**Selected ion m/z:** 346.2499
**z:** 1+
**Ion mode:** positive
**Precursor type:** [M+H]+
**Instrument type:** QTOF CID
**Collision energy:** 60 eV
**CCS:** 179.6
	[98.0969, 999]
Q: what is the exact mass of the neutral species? 345.2416
Possible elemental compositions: C17H32FN3O3 (-0.4 ppm), C20H31N3O2 (+2.9 ppm), C10H29F2N9O2 (+4.0 ppm), C18H30F3N3 (+10.0 ppm); 14 CHNOPSFCl formulas within 10 ppm
Molecular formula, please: C20H31N3O2
Which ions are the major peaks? 98.0969 C6H12N+
RDB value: 7
Can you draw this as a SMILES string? CC(=O)Nc1cc(NCC2CCN(C(=O)C(C)(C)C)CC2)ccc1C
Name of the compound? N-[5-({[1-(2,2-dimethylpropanoyl)piperidin-4-yl]methyl}amino)-2-methylphenyl]acetamide
